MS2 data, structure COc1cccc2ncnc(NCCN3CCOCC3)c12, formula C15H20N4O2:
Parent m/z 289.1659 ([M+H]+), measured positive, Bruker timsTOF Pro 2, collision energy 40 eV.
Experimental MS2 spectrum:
70.065	98
84.081	68
86.097	21
100.076	22
114.092	999
159.079	22
161.071	34
174.069	21
186.067	53
187.075	302
202.098	229
